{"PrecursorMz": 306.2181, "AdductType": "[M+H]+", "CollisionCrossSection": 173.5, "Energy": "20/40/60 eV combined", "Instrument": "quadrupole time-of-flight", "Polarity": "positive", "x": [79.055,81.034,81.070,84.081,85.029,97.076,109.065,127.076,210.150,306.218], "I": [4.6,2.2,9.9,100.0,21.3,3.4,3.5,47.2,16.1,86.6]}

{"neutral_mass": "305.2103", "precursor_ion": "C17H28N3O2+", "fragments": "127.076 C7H11O2+, 85.029 C4H5O2+, 84.081 C5H10N+", "diagnostic_ions": "84.081 = tetrahydropyridinium (piperidine type)", "formula": "C17H27N3O2", "rdbe": "6", "groups": "amide; piperidine; imidazole", "smiles": "CCc1nccn1C1CCCN(C(=O)CCC2CCCO2)C1"}
